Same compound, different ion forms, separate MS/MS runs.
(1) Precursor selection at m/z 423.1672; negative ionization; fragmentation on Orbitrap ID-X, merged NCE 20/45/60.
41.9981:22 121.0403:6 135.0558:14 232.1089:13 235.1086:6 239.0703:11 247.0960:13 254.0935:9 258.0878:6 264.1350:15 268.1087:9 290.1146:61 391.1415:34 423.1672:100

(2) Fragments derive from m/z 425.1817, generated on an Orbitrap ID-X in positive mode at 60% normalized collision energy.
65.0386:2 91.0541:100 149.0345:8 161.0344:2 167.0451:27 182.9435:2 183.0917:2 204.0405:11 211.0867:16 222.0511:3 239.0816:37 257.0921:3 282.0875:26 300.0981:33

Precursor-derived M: 424.1745 from 423.1672 as [M-H]-, 424.1744 from 425.1817 as [M+H]+.
{"formula": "C22H24N4O5", "fragments": "from the [M+H]+ precursor, 300.0981 C15H14N3O4+; 282.0875 C15H12N3O3+; 239.0816 C14H11N2O2+; 204.0405 C9H6N3O3+; 91.0541 C7H7+", "smiles": "COC(=O)C1CCN(C(=O)c2cn(C)c3c(=O)n(Cc4ccccc4)c(=O)[nH]c23)CC1"}
